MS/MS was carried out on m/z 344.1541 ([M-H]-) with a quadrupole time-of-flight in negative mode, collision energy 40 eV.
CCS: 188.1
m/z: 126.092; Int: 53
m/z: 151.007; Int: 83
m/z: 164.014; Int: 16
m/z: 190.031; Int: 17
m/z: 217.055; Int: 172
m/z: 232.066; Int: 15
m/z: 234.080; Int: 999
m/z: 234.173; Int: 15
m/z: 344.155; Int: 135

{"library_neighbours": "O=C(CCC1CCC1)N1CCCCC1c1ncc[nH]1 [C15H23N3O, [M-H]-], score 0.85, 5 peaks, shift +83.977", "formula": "C19H24ClN3O", "fragments": "234.080 C12H13ClN3-; 217.055 C12H10ClN2-; 151.007 C7H4ClN2-; 126.092 C7H12NO-", "smiles": "O=C(C1CCCCC1)N1CCCCC1c1nc2cc(Cl)ccc2[nH]1"}
